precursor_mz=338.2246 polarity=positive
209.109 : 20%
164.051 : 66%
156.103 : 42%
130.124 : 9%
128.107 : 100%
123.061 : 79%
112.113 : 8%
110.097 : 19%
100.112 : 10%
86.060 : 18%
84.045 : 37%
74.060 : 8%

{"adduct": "[M+H]+", "neutral_mass": "337.2166", "formula": "C18H28FN3O2", "precursor_ion": "C18H29FN3O2+", "fragments": "164.051 C9H7FNO+, 156.103 C8H14NO2+, 128.107 C7H14NO+, 123.061 C8H8F+, 84.045 C4H6NO+", "groups": "tertiary amine; urea; benzene ring; morpholine; aryl fluoride", "smiles": "c1(CNC(=O)N2CC(C)OC(CC)C2)ccc(F)c(CN(C)C)c1", "instrument": "Bruker timsTOF Pro 2", "collision_energy": "40 eV", "ccs": "182.6"}
